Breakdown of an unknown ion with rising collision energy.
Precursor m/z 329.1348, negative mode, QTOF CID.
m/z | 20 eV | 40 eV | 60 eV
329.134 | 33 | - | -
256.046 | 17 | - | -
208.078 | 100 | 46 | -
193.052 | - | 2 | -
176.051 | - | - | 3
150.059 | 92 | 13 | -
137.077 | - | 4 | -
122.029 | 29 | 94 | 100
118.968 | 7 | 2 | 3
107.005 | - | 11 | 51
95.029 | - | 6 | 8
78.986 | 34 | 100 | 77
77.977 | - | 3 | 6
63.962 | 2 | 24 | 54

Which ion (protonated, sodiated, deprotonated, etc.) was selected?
[M-H]-
Assign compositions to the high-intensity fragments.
256.046 C11H11FNO3S-; 150.059 C5H12NO2S-; 122.029 C3H8NO2S-; 78.986 CH3O2S-; 63.962 O2S-
Molecular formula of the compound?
C15H23FN2O3S
Structure, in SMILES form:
CCN(CC)S(=O)(=O)CC(=O)NC(C)(C)c1cccc(F)c1
